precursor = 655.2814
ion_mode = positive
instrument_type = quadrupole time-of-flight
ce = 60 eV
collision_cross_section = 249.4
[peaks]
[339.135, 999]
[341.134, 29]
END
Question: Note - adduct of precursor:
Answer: [2M+Na]+
Question: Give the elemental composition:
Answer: C14H24N2O4S
